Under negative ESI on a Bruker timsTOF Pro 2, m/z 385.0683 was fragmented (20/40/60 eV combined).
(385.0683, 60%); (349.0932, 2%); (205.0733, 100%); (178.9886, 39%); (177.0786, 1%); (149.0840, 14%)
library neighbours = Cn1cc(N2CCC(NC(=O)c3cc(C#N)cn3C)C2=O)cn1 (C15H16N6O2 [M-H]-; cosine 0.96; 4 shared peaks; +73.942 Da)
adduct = [M-H]-
neutral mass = 386.0757
candidate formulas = C16H14ClF3N4O2 (-0.4 ppm), C19H15FN2O4S (+5.0 ppm), C23H14O6 (-9.0 ppm), C19H10F4N4O (-9.1 ppm), C14H16FN4O6P (-9.3 ppm); 197 CHNOPSFCl formulas within 10 ppm
formula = C16H14ClF3N4O2
fragments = 205.0733 C9H9N4O2-; 178.9886 C7H3ClF3-
groups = amide; lactam; benzene ring; pyrazole; trifluoromethyl; aryl chloride
name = 2-chloro-N-[1-(1-methyl-1H-pyrazol-4-yl)-2-oxopyrrolidin-3-yl]-4-(trifluoromethyl)benzamide
smiles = Cn1cc(N2CCC(NC(=O)c3ccc(C(F)(F)F)cc3Cl)C2=O)cn1
